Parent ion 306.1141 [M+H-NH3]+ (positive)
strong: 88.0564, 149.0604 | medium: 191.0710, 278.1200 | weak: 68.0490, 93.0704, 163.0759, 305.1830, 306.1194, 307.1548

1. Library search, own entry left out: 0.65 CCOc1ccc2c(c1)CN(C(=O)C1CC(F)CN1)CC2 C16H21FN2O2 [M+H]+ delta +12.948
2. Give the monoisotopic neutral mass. 322.1329
3. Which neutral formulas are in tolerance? C16H19FN2O4 (+1.5 ppm), C11H19F5N2O3 (+5.6 ppm), C17H20F2N2S (+5.7 ppm), C16H20ClFN4 (-8.3 ppm); 46 CHNOPSFCl formulas within 10 ppm
4. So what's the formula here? C16H19FN2O4
5. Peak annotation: 278.1200 C15H17FNO3+, 163.0759 C10H11O2+, 88.0564 C4H7FN+
6. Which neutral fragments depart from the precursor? CO (carbon monoxide) to 278.1200
7. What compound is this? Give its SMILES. NC(=O)C1CC(F)CN1C(=O)CCc1ccc2c(c1)OCCO2
8. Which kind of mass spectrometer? Bruker timsTOF Pro 2
9. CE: 20 eV
10. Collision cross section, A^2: 170.0
